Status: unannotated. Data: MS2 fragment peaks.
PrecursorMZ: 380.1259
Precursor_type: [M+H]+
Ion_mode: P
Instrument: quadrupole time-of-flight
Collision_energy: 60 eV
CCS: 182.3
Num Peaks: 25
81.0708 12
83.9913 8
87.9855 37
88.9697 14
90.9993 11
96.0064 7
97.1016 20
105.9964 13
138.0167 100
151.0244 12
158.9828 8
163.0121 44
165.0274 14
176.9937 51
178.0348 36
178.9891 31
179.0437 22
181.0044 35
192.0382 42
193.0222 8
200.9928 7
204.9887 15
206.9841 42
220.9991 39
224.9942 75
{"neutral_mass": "379.1177", "formula": "C15H20F3N3O3S", "smiles": "CC1CCC(NC(=O)CS(=O)Cc2nc(O)cc(C(F)(F)F)n2)CC1", "name": "2-{[4-hydroxy-6-(trifluoromethyl)pyrimidin-2-yl]methanesulfinyl}-N-(4-methylcyclohexyl)acetamide"}
